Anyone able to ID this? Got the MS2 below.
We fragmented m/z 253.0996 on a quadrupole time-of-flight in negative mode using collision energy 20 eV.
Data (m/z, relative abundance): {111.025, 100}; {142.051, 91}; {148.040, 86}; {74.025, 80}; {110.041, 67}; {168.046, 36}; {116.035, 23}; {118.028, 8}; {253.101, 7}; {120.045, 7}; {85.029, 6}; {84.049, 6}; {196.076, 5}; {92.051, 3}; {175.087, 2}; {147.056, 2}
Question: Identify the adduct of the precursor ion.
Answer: [M-H]-
Question: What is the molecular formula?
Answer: C12H15FN2O3
Question: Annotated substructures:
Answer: amide; benzene ring; aryl fluoride
Question: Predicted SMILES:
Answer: CC(CC(N)=O)NC(=O)COc1ccccc1F
